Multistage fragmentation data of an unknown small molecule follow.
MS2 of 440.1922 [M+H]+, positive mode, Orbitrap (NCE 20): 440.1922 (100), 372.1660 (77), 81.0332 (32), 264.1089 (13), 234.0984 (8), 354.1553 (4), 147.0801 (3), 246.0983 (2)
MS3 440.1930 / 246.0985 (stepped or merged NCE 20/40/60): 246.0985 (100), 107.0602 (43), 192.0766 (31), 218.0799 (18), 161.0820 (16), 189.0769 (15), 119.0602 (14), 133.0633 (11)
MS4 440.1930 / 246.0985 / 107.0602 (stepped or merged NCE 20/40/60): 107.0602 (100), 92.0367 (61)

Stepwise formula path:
C22H26N5O5+, minus C11H14O3 gives C11H12N5O2+
1. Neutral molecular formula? C22H25N5O5
2. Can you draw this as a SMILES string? Cc1ccccc1OCC(O)Cn1c(NCc2ccco2)nc2c1c(=O)n(C)c(=O)n2C
